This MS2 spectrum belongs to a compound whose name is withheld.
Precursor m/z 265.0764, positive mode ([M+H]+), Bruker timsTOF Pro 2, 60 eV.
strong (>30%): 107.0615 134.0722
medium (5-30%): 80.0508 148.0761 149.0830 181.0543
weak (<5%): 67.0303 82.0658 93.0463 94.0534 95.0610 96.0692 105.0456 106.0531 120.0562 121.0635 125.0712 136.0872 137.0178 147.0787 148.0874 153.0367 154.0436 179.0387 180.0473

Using [M+H]+, the arithmetic 265.0764 - 1.0073 gives 264.0691 Da for M.
For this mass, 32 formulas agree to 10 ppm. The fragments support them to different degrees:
C8H13FN4O3S -0.4 ppm, 99%
C9H17N2O3PS -2.4 ppm, 99%
C11H12N4O2S +3.9 ppm, 100%
C8H10F2N4O4 +8.0 ppm, 99%
C6H10F2N8S -9.8 ppm, 100%
Fragment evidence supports C11H12N4O2S and C6H10F2N8S equally; accepted formula C11H12N4O2S at +3.9 ppm with RDBE 8.
Top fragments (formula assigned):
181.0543 C7H9N4S+, loss of C4H4O2
149.0830 C7H9N4+, loss of C4H4O2S
Solution: 3-({5,7-dimethyl-[1,2,4]triazolo[1,5-a]pyrimidin-2-yl}sulfanyl)oxolan-2-one (C11H12N4O2S), SMILES Cc1cc(C)n2nc(SC3CCOC3=O)nc2n1.
